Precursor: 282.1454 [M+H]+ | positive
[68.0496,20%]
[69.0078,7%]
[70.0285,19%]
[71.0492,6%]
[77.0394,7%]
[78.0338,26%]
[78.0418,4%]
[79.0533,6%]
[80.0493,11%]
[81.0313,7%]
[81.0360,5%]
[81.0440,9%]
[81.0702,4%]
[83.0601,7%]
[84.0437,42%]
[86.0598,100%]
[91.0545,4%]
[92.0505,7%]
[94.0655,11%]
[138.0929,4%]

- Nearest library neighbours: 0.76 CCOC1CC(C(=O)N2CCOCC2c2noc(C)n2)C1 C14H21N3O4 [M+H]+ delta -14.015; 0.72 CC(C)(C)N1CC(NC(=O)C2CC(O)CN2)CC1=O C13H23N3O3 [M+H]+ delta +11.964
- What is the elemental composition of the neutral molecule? C13H19N3O4
- Identify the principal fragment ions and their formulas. 94.0655 C6H8N+, 86.0598 C4H8NO+, 84.0437 C4H6NO+, 81.0440 C4H5N2+, 80.0493 C5H6N+, 78.0338 C5H4N+, 70.0285 C3H4NO+, 68.0496 C4H6N+
- Loss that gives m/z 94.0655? C7H12N2O4
- Putative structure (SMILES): CCOC1CC(C(=O)N2CCOCC2c2ncon2)C1
- Instrument: Bruker timsTOF Pro 2
- CE: 60 eV
- Collision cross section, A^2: 161.0
